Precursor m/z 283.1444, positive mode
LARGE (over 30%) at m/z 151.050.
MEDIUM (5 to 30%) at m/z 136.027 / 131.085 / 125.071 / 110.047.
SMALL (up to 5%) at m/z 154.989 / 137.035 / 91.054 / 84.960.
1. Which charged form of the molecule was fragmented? [M+H]+
2. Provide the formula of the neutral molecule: C17H18N2O2
3. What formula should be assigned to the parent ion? C17H19N2O2+
4. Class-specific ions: 91.054 = benzyl/tropylium
5. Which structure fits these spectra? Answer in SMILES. COc1ccc(NC(=O)C(c2ccccc2)C2CC2)cn1
6. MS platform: Orbitrap ID-X
7. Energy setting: NCE 45%
